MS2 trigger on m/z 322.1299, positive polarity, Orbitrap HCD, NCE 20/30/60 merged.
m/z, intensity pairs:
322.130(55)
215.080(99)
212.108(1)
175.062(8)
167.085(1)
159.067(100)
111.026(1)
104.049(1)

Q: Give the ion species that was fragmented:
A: [M+H]+
Q: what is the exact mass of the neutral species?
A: 321.1226
Q: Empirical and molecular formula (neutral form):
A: C17H15N5O2
Q: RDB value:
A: 13
Q: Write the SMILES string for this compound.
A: n1(C)nnc2ccc(-c3noc(COc4ccccc4C)n3)cc21
